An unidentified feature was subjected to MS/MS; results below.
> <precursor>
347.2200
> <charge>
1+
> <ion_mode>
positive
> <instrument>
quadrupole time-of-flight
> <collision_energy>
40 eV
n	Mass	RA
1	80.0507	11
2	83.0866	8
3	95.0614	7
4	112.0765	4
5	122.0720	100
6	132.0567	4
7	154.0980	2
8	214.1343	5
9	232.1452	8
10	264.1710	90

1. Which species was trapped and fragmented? [M+H]+
2. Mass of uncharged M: 346.2117
3. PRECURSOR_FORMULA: C17H27N6O2+
4. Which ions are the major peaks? 264.1710 C14H22N3O2+; 122.0720 C6H8N3+; 80.0507 C5H6N+
5. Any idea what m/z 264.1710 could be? C14H22N3O2+
6. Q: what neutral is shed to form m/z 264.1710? C3H5N3
7. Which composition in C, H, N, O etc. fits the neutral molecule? C17H26N6O2
8. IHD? 8
9. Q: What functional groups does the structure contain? methoxy; tertiary amine; pyrrolidine
10. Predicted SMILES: COC1CC(c2nncn2C)N(Cc2noc(C3CCCCC3)n2)C1
